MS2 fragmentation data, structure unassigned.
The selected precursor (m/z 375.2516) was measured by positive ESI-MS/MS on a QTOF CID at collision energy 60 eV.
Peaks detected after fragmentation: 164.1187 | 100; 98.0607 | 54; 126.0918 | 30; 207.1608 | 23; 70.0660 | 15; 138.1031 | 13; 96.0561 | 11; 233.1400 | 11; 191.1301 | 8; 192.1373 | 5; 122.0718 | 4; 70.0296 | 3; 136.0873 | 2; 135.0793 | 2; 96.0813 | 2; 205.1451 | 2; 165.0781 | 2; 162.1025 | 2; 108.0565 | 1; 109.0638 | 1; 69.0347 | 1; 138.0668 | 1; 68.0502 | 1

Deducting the [M+H]+ adduct from the precursor gives 375.2516 - 1.0073 = 374.2443 Da.
Accurate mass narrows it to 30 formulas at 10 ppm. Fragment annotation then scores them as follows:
C16H31FN6O3 +0.4 ppm, 95%
C19H30N6O2 +3.5 ppm, 100%
C14H31ClN10 +5.8 ppm, 97%
C14H28F2N10 -6.2 ppm, 98%
The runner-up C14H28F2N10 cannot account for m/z 70.0296, which C19H30N6O2 explains as C3H4NO+.
Looks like C19H30N6O2 is the answer: fragments fit, +3.5 ppm, RDBE 8.
Taking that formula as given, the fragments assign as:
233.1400 C12H17N4O+, loss of C7H14N2O
207.1608 C11H19N4+, loss of C8H12N2O2
191.1301 C10H15N4+, loss of C9H16N2O2
164.1187 C9H14N3+, loss of C10H17N3O2
138.1031 C7H12N3+, loss of C12H19N3O2
126.0918 C7H12NO+, loss of C12H19N5O
98.0607 C5H8NO+, loss of C14H23N5O
96.0561 C4H6N3+, loss of C15H25N3O2
70.0660 C4H8N+, loss of C15H23N5O2; pyrrolinium (proline/pyrrolidine immonium)
Compound: C1CCN(CCCNC(=O)N2CCn3c(C4CCCC4)nnc3C2C)C1=O; Formula: C19H30N6O2
